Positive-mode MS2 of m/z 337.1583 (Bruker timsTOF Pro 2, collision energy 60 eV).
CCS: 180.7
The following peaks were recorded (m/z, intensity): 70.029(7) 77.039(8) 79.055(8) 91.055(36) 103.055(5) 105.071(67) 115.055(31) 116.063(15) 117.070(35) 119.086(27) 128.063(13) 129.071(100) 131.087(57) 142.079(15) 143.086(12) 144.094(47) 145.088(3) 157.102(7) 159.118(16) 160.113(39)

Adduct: [M+H]+
Neutral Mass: 336.1508
Precursor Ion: C17H25N2O3S+
Fragments: 160.113 C11H14N+; 144.094 C11H12+; 131.087 C10H11+; 129.071 C10H9+; 117.070 C9H9+; 115.055 C9H7+; 105.071 C8H9+; 91.055 C7H7+
Diagnostic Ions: 91.055 = benzyl/tropylium
Formula: C17H24N2O3S
Rdbe: 7
Groups: urea, benzene ring
Smiles: CC(C)c1cccc2c1CCN(C(=O)N1CCS(=O)(=O)CC1)C2
